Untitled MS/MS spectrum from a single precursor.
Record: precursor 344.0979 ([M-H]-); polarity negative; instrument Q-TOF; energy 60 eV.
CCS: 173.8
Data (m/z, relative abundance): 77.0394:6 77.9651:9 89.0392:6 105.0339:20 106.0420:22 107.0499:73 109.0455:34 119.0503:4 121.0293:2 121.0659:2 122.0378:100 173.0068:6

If [M-H]- is correct, the neutral compound is 344.0979 + 1.0073 = 345.1052 Da.
formula_candidates=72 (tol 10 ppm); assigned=C15H20FNO5S; error=+1.6 ppm; rdbe=6
Fragments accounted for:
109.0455 C7H6F-, loss of C8H13NO5S
107.0499 C7H7O-, loss of C8H12FNO4S
106.0420 C7H6O-, loss of C8H13FNO4S
105.0339 C7H5O-, loss of C8H14FNO4S
77.9651 NO2S-, loss of C15H19FO3
The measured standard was 2-fluoro-3-{[3-(hydroxymethyl)-3,4-dimethylpyrrolidin-1-yl]sulfonyl}-5-methylbenzoic acid (C15H20FNO5S), SMILES Cc1cc(C(=O)O)c(F)c(S(=O)(=O)N2CC(C)C(C)(CO)C2)c1.
